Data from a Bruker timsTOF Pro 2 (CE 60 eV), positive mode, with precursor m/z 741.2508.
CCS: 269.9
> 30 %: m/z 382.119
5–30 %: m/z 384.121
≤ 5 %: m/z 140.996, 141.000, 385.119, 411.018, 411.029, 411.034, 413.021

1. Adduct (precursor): [2M+Na]+
2. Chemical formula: C18H21N3O3S
3. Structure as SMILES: C=CCN(C(=O)c1ccc(-n2nccc2C)cc1)C1CCS(=O)(=O)C1
